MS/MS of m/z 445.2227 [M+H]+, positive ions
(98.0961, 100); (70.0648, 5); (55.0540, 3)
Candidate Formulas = C20H29N8O2P (+0.7 ppm), C26H28N4O3 (-1.6 ppm), C22H24N10O (+4.4 ppm); 75 CHNOPSFCl formulas within 5 ppm
Formula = C26H28N4O3
Fragments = 98.0961 C6H12N+, 70.0648 C4H8N+
Smiles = C(CC(=O)Nc1ccc2c(c1)C(=Cc1c[nH]c3ccc(OC)cc13)C(=O)N2)N1CCCCC1
Instrument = Orbitrap ID-X
Collision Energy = NCE 60%
